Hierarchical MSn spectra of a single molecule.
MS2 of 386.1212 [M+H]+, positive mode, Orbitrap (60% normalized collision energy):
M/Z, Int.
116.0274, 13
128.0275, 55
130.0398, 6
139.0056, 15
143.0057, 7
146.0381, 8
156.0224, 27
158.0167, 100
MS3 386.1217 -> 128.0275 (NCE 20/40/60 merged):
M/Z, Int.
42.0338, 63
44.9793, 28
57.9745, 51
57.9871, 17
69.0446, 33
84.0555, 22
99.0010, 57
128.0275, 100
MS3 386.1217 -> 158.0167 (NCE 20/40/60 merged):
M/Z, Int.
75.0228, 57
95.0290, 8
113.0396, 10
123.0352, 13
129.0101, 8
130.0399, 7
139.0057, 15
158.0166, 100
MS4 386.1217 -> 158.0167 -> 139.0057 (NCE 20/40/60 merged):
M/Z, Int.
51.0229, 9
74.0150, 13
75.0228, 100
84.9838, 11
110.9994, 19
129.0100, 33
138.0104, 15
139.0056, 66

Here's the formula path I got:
C16H22ClFN5OS+ -(C9H16N4OS)-> C7H6ClFN+
Q: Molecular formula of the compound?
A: C16H21ClFN5OS
Q: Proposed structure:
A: c1cc(F)c(CNn2c(C)nnc2SCC(=O)NC(C)(C)C)c(Cl)c1
